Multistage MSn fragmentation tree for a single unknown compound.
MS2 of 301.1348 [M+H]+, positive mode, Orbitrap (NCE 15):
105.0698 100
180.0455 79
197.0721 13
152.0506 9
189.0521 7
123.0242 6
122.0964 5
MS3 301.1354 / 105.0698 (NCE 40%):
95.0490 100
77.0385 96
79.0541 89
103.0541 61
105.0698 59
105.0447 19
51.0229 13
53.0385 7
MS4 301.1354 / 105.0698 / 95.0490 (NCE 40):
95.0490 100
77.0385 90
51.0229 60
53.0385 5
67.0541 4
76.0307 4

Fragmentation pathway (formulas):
C17H18FN2O2+, minus C9H9FN2O2 gives C8H9+
Question: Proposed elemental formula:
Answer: C17H17FN2O2
Question: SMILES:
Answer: CC(NC(=O)CNC(=O)c1cccc(F)c1)c1ccccc1
